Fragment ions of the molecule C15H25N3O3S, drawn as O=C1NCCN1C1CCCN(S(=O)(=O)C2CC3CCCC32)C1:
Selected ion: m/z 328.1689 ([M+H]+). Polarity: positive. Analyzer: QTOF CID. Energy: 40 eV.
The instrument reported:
84.0812 999 C5H10N+
91.0547 30 C7H7+
93.0701 77 C7H9+
95.0859 645 C7H11+
99.0555 20 C4H7N2O+
112.0219 24 C5H6NS+
153.1029 93 C8H13N2O+
164.0835 29
170.1294 589 C8H16N3O+
178.1596 56
198.0699 49 C8H12N3OS+
Collision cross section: 173.2
